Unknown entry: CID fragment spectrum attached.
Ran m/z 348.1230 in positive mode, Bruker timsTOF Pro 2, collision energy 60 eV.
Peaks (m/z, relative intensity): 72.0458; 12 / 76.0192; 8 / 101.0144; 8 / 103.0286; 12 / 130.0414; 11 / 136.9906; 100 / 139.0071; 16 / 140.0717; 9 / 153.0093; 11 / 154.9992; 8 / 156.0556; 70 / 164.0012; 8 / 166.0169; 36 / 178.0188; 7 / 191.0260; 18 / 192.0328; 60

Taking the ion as [M+H]+, the neutral mass is 348.1230 - 1.0073 = 347.1157 Da.
77 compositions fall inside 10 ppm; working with C16H18ClN5O2 (+2.4 ppm; RDBE 10).
MS2 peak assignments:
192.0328 C9H7ClN3+, loss of C7H12N2O2
166.0169 C7H5ClN3+, loss of C9H14N2O2
156.0556 C9H6N3+, loss of C7H13ClN2O2
139.0071 C6H4ClN2+, loss of C10H15N3O2
136.9906 C6H2ClN2+, loss of C10H17N3O2
This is 1-[1-(3-chloro-4-cyanopyridin-2-yl)azetidin-3-yl]-N,N-dimethyl-5-oxopyrrolidine-3-carboxamide (C16H18ClN5O2): CN(C)C(=O)C1CC(=O)N(C2CN(c3nccc(C#N)c3Cl)C2)C1
